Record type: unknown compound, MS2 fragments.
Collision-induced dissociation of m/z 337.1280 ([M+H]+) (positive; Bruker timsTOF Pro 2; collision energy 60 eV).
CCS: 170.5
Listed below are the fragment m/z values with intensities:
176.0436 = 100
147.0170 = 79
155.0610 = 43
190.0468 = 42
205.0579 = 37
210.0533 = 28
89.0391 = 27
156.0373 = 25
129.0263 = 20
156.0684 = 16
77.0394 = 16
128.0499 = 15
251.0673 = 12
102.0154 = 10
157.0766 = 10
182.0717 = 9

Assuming [M+H]+, what neutral mass results? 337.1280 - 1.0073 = 336.1207 Da.
Taking C16H15F3N4O from the 68 candidates at 10 ppm (+2.8 ppm error, RDBE 10).
Going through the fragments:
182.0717 C11H8N3+, loss of C5H8F3NO
176.0436 C6H5F3N3+, loss of C10H11NO
156.0684 C10H8N2+, loss of C6H8F3N2O
156.0373 C6H4F2N3+, loss of C10H12FNO
147.0170 C5H2F3N2+, loss of C11H14N2O
129.0263 C5H3F2N2+, loss of C11H13FN2O
128.0499 C9H6N+, loss of C7H10F3N3O
89.0391 C7H5+, loss of C9H11F3N4O
Substructure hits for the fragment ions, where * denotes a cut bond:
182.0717 *c1cccc(CNc2nccc(*)n2)c1
176.0436 *CNc1nccc(C(F)(F)F)n1
147.0170 *c1nccc(C(F)(F)F)n1
89.0391 *Cc1cccc(*)c1
Identified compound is N-cyclopropyl-3-({[4-(trifluoromethyl)pyrimidin-2-yl]amino}methyl)benzamide; C16H15F3N4O; C1CC1NC(=O)c1cccc(CNc2nccc(C(F)(F)F)n2)c1
